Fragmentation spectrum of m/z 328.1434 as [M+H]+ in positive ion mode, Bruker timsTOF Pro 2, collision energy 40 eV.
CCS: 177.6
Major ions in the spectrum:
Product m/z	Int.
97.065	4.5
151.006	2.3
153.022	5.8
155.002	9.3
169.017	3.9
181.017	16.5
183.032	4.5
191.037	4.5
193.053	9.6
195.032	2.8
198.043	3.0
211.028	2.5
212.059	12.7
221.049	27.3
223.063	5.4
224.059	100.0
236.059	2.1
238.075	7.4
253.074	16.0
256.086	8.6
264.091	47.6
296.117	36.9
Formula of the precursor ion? C15H23ClN3O3+
Neutral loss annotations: CH4O (methanol) to 296.117
Deduce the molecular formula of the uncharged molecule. C15H22ClN3O3
Total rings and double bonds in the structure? 6
List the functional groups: amide; methoxy; pyridine; pyrrolidine; aryl chloride
Propose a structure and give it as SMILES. COCC1CC(OC)CN1c1ncc(C(=O)N(C)C)cc1Cl
